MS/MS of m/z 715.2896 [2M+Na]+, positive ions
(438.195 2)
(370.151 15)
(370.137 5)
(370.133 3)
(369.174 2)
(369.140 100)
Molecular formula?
C16H21F3N2O3
Which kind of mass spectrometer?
Bruker timsTOF Pro 2
Energy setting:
60 eV
CCS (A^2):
259.5
